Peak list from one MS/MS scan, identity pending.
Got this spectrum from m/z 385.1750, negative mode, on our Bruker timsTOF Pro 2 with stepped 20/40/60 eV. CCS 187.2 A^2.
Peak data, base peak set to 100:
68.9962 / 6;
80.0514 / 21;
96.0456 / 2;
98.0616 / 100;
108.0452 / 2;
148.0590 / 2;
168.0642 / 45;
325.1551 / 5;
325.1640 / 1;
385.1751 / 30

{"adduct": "[M-H]-", "formula": "C19H25F3N2O3", "smiles": "CC1C(C(F)(F)F)OCCN1C(=O)NCC1(c2ccccc2)CCOCC1"}
